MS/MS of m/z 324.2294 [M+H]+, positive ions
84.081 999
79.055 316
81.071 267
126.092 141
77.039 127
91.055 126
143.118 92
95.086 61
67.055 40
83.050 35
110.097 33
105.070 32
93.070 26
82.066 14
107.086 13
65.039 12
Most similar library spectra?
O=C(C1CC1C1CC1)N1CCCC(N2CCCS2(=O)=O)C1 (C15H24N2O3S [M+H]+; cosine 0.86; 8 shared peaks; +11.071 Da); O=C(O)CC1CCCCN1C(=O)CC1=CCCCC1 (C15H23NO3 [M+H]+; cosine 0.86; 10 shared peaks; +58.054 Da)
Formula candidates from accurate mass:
C17H29N3O3 (+3.8 ppm), C12H30ClN7O (+6.5 ppm), C14H33N3O3S (-6.6 ppm), C17H32ClF2N (+9.2 ppm); 16 CHNOPSFCl formulas within 10 ppm
Proposed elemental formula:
C17H29N3O3
Annotated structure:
O=C(C)NC1CCCN(C(=O)CNC2(C3CC3)CCOCC2)C1
Annotated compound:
N-(1-{2-[(4-cyclopropyloxan-4-yl)amino]acetyl}piperidin-3-yl)acetamide
Instrument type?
Bruker timsTOF Pro 2
Collision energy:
60 eV
Collision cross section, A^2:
177.6
